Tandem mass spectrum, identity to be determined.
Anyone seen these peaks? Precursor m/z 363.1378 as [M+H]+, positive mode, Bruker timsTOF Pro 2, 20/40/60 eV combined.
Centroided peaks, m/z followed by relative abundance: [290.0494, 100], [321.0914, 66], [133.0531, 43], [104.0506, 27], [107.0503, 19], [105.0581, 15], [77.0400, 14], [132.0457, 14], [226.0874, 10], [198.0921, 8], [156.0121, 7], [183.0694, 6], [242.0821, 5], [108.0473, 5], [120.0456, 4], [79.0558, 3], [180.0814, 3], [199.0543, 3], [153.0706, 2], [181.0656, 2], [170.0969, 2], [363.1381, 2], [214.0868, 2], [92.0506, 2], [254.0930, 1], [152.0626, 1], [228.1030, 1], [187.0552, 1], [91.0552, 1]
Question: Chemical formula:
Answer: C18H22N2O4S
Question: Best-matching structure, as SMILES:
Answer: N(C)(C(C)C)S(=O)(=O)c1ccc(NC(=O)COc2ccccc2)cc1
